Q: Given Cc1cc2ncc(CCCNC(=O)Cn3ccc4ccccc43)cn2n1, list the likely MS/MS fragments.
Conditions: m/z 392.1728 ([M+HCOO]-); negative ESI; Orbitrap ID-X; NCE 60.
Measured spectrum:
strong (>30%): 44.998 160.088 [C9H10N3-]
medium (5-30%): 41.998 [CNO-] 116.051 [C8H6N-]
weak (<5%): 158.072 [C9H8N3-] 199.088 [C12H11N2O-]
